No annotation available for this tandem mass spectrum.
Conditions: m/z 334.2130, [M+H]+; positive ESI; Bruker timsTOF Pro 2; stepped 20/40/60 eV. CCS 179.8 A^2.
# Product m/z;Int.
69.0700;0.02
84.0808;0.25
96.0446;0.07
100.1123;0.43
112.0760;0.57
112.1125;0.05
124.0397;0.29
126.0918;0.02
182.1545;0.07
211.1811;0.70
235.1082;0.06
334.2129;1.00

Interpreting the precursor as [M+H]+ gives M = 334.2130 - 1.0073, i.e. 333.2057 Da.
Candidate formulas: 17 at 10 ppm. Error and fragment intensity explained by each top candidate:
C18H27N3O3 +1.4 ppm, 100%
C12H28N7O2P +4.5 ppm, 97%
C14H23N9O +9.5 ppm, 86%
Selected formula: C18H27N3O3 (error +1.4 ppm, RDBE 7).
Product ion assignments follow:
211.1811 C12H23N2O+, loss of C6H5NO2
182.1545 C11H20NO+, loss of C7H8N2O2
124.0397 C6H6NO2+, loss of C12H22N2O
112.0760 C6H10NO+, loss of C12H18N2O2
100.1123 C6H14N+, loss of C12H14N2O3
96.0446 C5H6NO+, loss of C13H22N2O2
84.0808 C5H10N+, loss of C13H18N2O3; tetrahydropyridinium (piperidine type)
In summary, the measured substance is Cc1cc(CC(=O)N2CCCC(C(=O)N3CCC(C)CC3)C2)no1, of composition C18H27N3O3.
